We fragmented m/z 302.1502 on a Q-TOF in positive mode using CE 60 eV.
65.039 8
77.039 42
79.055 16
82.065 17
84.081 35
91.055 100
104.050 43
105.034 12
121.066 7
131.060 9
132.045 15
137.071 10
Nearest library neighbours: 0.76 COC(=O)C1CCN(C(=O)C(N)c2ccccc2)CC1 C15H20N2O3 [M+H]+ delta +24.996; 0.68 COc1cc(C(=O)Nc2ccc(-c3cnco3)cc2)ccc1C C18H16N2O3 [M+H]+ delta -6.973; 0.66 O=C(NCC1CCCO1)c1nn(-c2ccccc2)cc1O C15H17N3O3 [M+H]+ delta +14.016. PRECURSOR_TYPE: [M+H]+. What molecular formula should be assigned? C16H19N3O3. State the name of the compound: 2-methoxy-1-[2-(1,2,4-oxadiazol-3-yl)piperidin-1-yl]-2-phenylethan-1-one. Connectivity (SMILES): COC(C(=O)N1CCCCC1c1ncon1)c1ccccc1.
